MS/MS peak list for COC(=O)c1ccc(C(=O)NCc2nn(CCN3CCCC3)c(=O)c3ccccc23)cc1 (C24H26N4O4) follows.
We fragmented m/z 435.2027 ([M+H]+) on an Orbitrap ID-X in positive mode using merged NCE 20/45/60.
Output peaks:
435.204:100[C24H27N4O4+] 163.039:49[C9H7O3+] 364.129:44[C20H18N3O4+] 201.090:35[C11H11N3O+] 132.044:14[C8H6NO+] 158.060:12[C10H8NO+] 185.071:9[C11H9N2O+] 346.119:4[C20H16N3O3+]
